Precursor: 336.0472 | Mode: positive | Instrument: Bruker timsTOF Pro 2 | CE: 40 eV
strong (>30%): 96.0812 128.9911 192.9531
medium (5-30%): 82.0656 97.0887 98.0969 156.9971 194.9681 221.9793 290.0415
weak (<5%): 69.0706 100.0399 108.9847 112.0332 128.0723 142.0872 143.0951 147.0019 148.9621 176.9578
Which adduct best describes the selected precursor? [M+H]+. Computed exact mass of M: 335.0394. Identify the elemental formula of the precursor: C13H16ClFNO4S+. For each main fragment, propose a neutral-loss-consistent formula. 192.9531 C6H3ClFO2S+; 128.9911 C6H3ClF+; 96.0812 C6H10N+. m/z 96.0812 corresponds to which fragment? C6H10N+. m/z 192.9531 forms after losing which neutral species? C7H13NO2. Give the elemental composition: C13H15ClFNO4S. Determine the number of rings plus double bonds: 6. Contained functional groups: carboxylic acid; sulfonamide; benzene ring; piperidine; aryl fluoride; aryl chloride. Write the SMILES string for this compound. CC1CN(S(=O)(=O)c2cc(F)cc(Cl)c2)CCC1C(=O)O. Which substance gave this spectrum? 1-(3-chloro-5-fluorobenzenesulfonyl)-3-methylpiperidine-4-carboxylic acid.
